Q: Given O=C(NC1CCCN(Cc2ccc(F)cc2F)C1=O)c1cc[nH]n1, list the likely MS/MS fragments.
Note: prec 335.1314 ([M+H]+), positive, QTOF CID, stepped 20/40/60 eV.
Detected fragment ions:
> 30 % | 127.036 [C7H5F2+]	335.133 [C16H17F2N4O2+]	317.122 [C16H15F2N4O+]
5–30 % | 196.094 [C11H12F2N+]	95.025	241.116 [C12H15F2N2O+]
≤ 5 % | 224.089 [C12H12F2NO+]	101.021	289.127 [C15H15F2N4+]
Ion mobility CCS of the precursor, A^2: 174.0
